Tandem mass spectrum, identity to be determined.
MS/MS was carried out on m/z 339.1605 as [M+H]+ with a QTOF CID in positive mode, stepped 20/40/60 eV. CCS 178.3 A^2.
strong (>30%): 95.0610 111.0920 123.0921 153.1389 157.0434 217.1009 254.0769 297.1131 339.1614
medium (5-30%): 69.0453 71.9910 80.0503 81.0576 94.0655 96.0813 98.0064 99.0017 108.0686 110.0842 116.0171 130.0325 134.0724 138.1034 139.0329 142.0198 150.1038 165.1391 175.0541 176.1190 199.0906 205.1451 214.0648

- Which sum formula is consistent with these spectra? C14H22N6O2S
- Groups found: imidazole
- Suggested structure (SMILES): S(=O)(=O)(Cc1nnnn1C1CC1)c1ncc(C(C)C)n1C(C)C
